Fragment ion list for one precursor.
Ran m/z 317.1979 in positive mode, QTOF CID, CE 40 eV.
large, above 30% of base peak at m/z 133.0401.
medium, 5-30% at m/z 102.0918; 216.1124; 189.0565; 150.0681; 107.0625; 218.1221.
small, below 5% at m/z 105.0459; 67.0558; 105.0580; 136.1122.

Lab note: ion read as [M+H]+, so M = 317.1979 - 1.0073 = 316.1906 Da.
10 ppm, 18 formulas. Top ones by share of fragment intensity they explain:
C17H24N4O2 +2.2 ppm, 94%
C12H24F4N4O +6.3 ppm, 82%
C10H21FN10O +7.1 ppm, 92%
C12H22F2N8 -9.3 ppm, 89%
Tied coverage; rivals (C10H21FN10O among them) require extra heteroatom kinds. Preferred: C17H24N4O2, +2.2 ppm, RDBE 8.
MS2 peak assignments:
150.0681 C7H8N3O+, loss of C10H17NO
133.0401 C7H5N2O+, loss of C10H20N2O
107.0625 C6H7N2+, loss of C11H18N2O2
105.0459 C6H5N2+, loss of C11H20N2O2
102.0918 C5H12NO+, loss of C12H13N3O
Conclusion: 5-cyano-N-[(1R,2S)-2-(3-methoxypyrrolidin-1-yl)cyclopentyl]-1-methyl-1H-pyrrole-2-carboxamide, C17H24N4O2, COC1CCN(C2CCCC2NC(=O)c2ccc(C#N)n2C)C1.
